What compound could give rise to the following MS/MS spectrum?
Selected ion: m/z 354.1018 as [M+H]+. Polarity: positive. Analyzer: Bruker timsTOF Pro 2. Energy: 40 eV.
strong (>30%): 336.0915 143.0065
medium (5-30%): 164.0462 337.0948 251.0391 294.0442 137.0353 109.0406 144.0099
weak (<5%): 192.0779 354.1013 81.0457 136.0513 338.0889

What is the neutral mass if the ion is [M+H]+? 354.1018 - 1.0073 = 353.0945 Da.
Taking C16H17ClFN3O3 from the 95 candidates at 10 ppm (+0.8 ppm error, RDBE 9).
Peak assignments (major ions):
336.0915 C16H16ClFN3O2+, loss of water (H2O)
294.0442 C13H10ClFN3O2+, loss of C3H8O
251.0391 C12H9ClFN2O+, loss of C4H9NO2
143.0065 C7H5ClF+, loss of C9H13N3O3
Structure: CCCN(Cc1c(F)cccc1Cl)C(=O)c1cc(C(=O)O)nn1C (C16H17ClFN3O3).
